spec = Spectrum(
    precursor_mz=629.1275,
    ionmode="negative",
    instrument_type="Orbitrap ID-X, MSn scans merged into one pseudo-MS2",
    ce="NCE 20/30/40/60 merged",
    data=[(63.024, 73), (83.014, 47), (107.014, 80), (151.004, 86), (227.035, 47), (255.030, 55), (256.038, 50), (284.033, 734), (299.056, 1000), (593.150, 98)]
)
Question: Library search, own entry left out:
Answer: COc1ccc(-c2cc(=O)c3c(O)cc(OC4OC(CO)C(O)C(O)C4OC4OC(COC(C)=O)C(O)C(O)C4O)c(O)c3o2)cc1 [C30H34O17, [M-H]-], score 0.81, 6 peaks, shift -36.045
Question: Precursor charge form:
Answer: [M+Cl]-
Question: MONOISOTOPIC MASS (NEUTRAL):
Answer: 594.1585
Question: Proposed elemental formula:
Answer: C27H30O15
Question: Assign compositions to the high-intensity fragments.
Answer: 593.150 C27H29O15-, 299.056 C16H11O6-, 284.033 C15H8O6-
Question: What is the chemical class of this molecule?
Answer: Phenylpropanoids and polyketides > Flavonoids
Question: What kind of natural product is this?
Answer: Shikimates and Phenylpropanoids; Flavonoids; Flavones
Question: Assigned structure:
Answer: COc1cc(-c2cc(=O)c3c(O)cc(OC4OC(CO)C(O)C(O)C4OC4OCC(O)(CO)C4O)cc3o2)ccc1O
Question: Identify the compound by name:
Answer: 3'-Methoxyapiin
